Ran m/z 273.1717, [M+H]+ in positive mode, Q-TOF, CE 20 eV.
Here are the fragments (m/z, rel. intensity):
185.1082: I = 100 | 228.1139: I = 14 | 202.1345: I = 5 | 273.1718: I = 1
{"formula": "C15H20N4O", "fragments": "228.1139 C13H14N3O+, 202.1345 C12H16N3+, 185.1082 C12H13N2+", "groups": "urea; benzene ring; imidazole", "smiles": "CCNC(=O)NC(CC)c1nc(-c2ccccc2)c[nH]1"}
